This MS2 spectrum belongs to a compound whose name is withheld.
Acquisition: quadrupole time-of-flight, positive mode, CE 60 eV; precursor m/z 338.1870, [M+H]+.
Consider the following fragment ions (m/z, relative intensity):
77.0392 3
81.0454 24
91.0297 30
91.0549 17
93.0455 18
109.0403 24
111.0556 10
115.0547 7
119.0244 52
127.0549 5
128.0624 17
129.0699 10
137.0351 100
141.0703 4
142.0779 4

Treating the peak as [M+H]+ leaves a neutral of 338.1870 - 1.0073 = 337.1797 Da.
Candidates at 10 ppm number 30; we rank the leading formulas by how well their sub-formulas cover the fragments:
C17H24FN3O3 -1.3 ppm, 95%
C20H23N3O2 +2.1 ppm, 95%
C17H27N3O2S -7.9 ppm, 95%
C13H20FN9O +6.6 ppm, 64%
Parsimony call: C20H23N3O2 (+2.1 ppm, RDBE 11) beats C17H24FN3O3, which covers the fragments equally but needs more heteroatom kinds.
Assign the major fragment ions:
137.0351 C6H5N2O2+, loss of C14H19N
128.0624 C10H8+, loss of C10H16N3O2
119.0244 C6H3N2O+, loss of C14H21NO
109.0403 C5H5N2O+, loss of C15H19NO
93.0455 C5H5N2+, loss of C15H19NO2
91.0297 C5H3N2+, loss of C15H21NO2
81.0454 C4H5N2+, loss of C16H19NO2
Which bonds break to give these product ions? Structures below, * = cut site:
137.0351 *Oc1ncccc1NC(*)=O
119.0244 *C(=O)Nc1cccnc1*
109.0403 *Nc1cccnc1O*
93.0455 *Nc1cccnc1*
Confirmed: CCOc1ncccc1NC(=O)N1CC2(CCC2)C1c1ccccc1 (C20H23N3O2).
